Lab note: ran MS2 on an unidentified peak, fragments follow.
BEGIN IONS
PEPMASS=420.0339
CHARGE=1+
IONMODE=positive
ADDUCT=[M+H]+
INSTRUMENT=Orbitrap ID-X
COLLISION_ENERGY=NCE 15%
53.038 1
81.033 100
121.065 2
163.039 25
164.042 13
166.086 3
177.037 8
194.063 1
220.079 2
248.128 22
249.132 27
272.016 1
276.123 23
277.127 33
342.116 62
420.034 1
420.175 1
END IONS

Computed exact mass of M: 419.0264. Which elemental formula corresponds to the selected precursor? C16H19ClNO6S2+. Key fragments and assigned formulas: 81.033 C5H5O+. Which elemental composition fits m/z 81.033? C5H5O+. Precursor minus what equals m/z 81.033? C11H14ClNO5S2. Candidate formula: C16H18ClNO6S2. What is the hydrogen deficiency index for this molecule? 8. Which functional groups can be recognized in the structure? methoxy, sulfonamide, benzene ring, pyrrolidine, furan, aryl chloride. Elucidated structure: COc1ccc(S(=O)(=O)N2CCC(S(=O)(=O)Cc3ccco3)C2)cc1Cl.
